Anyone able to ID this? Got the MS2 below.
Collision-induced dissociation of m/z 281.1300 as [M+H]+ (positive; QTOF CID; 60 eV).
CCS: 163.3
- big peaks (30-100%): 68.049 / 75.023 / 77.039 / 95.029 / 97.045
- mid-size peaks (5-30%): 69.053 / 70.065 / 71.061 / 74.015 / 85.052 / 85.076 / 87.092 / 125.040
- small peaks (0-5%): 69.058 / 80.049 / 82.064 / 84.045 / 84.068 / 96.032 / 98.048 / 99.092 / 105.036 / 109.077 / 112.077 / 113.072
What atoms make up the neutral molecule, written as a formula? C14H17FN2O3
Translate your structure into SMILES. CC(=O)N1CCN(C(=O)COc2ccccc2F)CC1
